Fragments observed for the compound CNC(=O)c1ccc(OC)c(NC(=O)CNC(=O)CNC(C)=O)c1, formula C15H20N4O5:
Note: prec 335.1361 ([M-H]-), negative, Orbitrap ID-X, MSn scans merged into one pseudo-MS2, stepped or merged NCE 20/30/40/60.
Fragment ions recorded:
peaks:
  - [191.0461, 1.00]
  - [134.0248, 0.98]
  - [155.0457, 0.73]
  - [204.0776, 0.70]
  - [236.1036, 0.59]
  - [335.1355, 0.34]
  - [177.0669, 0.30]
  - [113.0356, 0.26]
  - [164.0586, 0.23]
  - [41.9984, 0.18]
  - [147.0564, 0.17]
  - [120.0456, 0.17]
  - [83.0251, 0.14]
  - [58.0295, 0.12]
  - [118.0299, 0.12]
  - [117.0459, 0.11]
